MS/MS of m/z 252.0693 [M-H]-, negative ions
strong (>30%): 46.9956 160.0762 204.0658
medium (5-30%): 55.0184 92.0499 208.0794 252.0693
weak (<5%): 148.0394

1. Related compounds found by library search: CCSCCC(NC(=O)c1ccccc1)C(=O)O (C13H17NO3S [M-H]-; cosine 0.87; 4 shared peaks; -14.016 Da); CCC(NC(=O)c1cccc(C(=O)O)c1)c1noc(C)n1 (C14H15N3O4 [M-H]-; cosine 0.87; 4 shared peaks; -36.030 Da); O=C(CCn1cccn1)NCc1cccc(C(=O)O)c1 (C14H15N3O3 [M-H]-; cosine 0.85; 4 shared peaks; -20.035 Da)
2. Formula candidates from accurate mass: C13H8FN5 (+0.8 ppm), C6H16N5O2PS (+1.4 ppm), C9H13F2NO5 (+1.6 ppm), C12H15NO3S (-2.7 ppm), C10H9F2N5O (-3.7 ppm); 7 CHNOPSFCl formulas within 5 ppm
3. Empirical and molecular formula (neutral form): C12H15NO3S
4. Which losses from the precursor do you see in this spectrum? CO2 (carbon dioxide) to 208.0794, CH4S (methanethiol) to 204.0658
5. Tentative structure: CSCC(C)C(=O)Nc1ccc(C(=O)O)cc1
6. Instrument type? Orbitrap ID-X
7. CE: NCE 30%
